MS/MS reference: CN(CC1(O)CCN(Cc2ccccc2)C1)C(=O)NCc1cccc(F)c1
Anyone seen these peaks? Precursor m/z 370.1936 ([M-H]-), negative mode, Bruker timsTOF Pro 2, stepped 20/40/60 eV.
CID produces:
abundant: 150.036 [C8H5FNO-]; 219.150 [C13H19N2O-]; 370.192 [C21H25FN3O2-]. less abundant: 122.040 [C7H5FN-]; 195.095 [C10H12FN2O-]. low abundance: 77.041; 86.062 [C4H8NO-]; 95.030 [C6H4F-]; 96.045 [C5H6NO-]; 98.060 [C5H8NO-].
Ion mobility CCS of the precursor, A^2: 200.9
